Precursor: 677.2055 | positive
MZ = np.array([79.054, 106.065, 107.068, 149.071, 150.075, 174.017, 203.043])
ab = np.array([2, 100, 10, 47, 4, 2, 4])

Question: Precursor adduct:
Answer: [2M+H]+
Question: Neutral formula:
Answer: C15H13F3N4O2
Question: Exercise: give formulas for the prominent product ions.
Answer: 203.043 C8H6F3N2O+, 149.071 C8H9N2O+, 106.065 C7H8N+
Question: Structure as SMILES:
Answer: NC(=O)Nc1ccc(CNC(=O)c2ccc(C(F)(F)F)cn2)cc1
Question: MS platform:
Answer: Bruker timsTOF Pro 2
Question: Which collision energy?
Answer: 60 eV
Question: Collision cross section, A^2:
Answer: 253.6
